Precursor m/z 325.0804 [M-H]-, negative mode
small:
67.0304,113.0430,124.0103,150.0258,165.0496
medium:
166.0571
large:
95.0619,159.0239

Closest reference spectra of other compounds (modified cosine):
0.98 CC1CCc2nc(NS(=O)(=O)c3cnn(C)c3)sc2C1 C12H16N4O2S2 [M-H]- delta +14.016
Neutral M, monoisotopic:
326.0871
Which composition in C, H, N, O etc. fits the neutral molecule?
C13H18N4O2S2
Assign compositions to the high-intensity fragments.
166.0571 C8H10N2S-, 124.0103 C5H4N2S-, 95.0619 C5H7N2-
Enter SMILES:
CCn1cc(S(=O)(=O)Nc2nc3c(s2)CC(C)CC3)cn1
Which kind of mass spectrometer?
Bruker timsTOF Pro 2
Which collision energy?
40 eV
Collision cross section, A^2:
178.8
